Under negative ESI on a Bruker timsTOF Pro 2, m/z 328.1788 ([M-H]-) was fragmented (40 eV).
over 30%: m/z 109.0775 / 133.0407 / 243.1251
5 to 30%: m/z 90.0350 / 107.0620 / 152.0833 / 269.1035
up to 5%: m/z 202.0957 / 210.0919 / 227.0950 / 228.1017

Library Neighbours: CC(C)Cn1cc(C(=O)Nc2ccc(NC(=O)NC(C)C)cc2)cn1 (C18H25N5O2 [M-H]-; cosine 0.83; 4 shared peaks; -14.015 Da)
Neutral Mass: 329.1852
Candidate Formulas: C17H23N5O2 (+2.7 ppm), C17H31NOS2 (+4.2 ppm), C14H24F5N3 (-9.0 ppm); 26 CHNOPSFCl formulas within 10 ppm
Formula: C17H23N5O2
Rdbe: 9
Name: 1,3,5-trimethyl-N-(3-{[(propan-2-yl)carbamoyl]amino}phenyl)-1H-pyrazole-4-carboxamide
Smiles: Cc1nn(C)c(C)c1C(=O)Nc1cccc(NC(=O)NC(C)C)c1
